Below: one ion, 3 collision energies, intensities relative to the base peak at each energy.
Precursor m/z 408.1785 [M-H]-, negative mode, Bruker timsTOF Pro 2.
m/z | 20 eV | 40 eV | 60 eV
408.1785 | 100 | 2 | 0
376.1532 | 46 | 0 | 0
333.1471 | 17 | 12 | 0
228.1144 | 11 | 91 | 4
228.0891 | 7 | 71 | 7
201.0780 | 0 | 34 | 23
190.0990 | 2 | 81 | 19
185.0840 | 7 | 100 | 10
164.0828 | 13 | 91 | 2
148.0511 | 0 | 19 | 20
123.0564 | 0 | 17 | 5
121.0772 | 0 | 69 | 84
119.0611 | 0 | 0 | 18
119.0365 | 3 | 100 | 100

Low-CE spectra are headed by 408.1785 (C20H22N7O3-); high-CE spectra are headed by 119.0365 (C5H3N4-).
Question: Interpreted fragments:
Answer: 376.1532 C19H18N7O2-, 228.1144 C13H14N3O-, 228.0891 C11H10N5O-, 201.0780 C10H9N4O-, 190.0990 C10H12N3O-, 185.0840 C10H9N4-, 164.0828 C8H10N3O-, 148.0511 C7H6N3O-
Question: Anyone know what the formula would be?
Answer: C20H23N7O3
Question: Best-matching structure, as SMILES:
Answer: COC1(c2nc(-c3cnccn3)no2)CCN(C(=O)c2[nH]nc3c2CCCC3)CC1
